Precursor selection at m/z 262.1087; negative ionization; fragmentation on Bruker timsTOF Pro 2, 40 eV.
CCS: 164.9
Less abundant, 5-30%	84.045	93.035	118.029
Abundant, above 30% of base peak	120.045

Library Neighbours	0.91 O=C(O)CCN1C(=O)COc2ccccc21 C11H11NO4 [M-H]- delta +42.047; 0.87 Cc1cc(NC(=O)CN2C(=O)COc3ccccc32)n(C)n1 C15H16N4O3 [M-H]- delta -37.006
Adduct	[M-H]-
Formula	C14H17NO4
Smiles	CCOc1ccccc1CNC(=O)C1(C(=O)O)CC1
